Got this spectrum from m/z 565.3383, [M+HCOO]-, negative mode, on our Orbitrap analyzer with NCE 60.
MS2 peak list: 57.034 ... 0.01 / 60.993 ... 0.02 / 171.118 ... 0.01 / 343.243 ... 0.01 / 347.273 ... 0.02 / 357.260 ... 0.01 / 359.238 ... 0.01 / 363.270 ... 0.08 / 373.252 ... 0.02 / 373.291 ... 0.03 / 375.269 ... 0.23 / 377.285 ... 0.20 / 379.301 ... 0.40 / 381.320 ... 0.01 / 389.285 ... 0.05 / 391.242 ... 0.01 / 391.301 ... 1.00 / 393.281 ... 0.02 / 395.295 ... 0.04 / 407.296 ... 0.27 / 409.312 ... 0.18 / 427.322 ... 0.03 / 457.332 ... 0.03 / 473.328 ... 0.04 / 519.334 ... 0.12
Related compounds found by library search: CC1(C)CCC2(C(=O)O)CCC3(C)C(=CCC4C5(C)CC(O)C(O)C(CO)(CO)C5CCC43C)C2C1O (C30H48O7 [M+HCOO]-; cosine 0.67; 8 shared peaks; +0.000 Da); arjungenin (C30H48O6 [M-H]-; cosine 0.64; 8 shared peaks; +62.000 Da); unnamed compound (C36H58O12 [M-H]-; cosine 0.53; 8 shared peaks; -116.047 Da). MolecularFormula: C30H48O7. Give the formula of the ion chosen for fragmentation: C31H49O9-. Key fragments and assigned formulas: 519.334 C30H47O7-; 409.312 C28H41O2-; 407.296 C28H39O2-; 379.301 C27H39O-; 377.285 C27H37O-. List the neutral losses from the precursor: CH2O2 (formic acid from the adduct) to 519.334. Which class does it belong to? Lipids and lipid-like molecules > Prenol lipids. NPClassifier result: Terpenoids > Triterpenoids > Oleanane triterpenoids. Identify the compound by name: Platicodigenin. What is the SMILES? CC1(C)CCC2(C(=O)O)C(O)CC3(C)C(=CCC4C5(C)CC(O)C(O)C(CO)(CO)C5CCC43C)C2C1. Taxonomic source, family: Campanulaceae.
